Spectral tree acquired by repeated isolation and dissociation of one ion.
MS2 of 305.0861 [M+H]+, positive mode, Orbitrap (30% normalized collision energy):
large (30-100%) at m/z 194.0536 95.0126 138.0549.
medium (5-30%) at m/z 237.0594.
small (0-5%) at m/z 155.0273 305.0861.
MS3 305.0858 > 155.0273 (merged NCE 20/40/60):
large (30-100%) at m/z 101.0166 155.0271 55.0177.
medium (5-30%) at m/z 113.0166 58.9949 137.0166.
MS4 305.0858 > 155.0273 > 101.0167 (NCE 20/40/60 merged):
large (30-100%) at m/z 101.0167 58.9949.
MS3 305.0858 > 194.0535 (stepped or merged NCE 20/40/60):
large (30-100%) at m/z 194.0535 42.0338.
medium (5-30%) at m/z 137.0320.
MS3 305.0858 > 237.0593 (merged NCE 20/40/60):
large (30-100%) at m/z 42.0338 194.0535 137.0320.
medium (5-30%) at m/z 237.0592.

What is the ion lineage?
C11H12F3N4O3+ -(C5H5NO2)-> C6H7F3N3O+
C11H12F3N4O3+ -(C4H4O)-> C7H8F3N4O2+
Proposed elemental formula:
C11H11F3N4O3
Top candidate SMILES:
Cn1c(C(F)(F)F)nn(CCNC(=O)c2ccco2)c1=O
